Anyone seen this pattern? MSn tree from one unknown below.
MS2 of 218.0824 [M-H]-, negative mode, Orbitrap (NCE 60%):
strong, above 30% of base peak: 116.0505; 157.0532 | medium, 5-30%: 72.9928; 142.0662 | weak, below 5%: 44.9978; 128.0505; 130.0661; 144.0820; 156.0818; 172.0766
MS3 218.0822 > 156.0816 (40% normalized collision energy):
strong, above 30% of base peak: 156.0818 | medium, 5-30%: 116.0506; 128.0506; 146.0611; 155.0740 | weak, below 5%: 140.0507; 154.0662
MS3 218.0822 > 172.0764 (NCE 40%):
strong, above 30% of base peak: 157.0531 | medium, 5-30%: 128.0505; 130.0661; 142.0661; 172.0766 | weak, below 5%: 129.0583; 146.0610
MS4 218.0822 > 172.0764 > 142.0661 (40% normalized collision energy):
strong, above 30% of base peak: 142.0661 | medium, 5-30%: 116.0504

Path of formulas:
C12H12NO3- -(CH2O3)-> C11H10N-
C12H12NO3- -(CH2O2)-> C11H10NO- -(CH2O)-> C10H8N-
1. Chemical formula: C12H13NO3
2. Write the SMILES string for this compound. C(O)(C(=O)O)C(C)c1c[nH]c2ccccc12
